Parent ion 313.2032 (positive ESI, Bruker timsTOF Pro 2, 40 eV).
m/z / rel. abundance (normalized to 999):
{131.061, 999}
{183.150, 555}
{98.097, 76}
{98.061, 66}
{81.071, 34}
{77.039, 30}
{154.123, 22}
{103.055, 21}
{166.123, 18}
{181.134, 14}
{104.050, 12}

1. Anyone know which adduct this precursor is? [M+H]+
2. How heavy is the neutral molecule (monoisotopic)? 312.1950
3. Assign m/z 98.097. C6H12N+
4. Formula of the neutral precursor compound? C18H24N4O
5. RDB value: 9
6. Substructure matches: lactam; tertiary amine; benzene ring; piperidine; pyrazole
7. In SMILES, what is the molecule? O=C1CCCN1CC1CCCCN1Cc1ccc2cn[nH]c2c1
